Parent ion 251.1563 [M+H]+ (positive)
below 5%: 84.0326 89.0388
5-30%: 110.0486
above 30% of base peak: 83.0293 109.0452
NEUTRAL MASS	250.1481
FORMULA	C14H19FN2O
FRAGMENTS	109.0452 C7H6F+, 89.0388 C7H5+
DIAGNOSTIC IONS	109.0452 = fluorobenzyl
GROUPS	amide, secondary amine, benzene ring, aryl fluoride
SMILES	NC(=O)C1CCCCC1NCc1ccccc1F
INSTRUMENT	Bruker timsTOF Pro 2
COLLISION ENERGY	60 eV
CCS	155.0
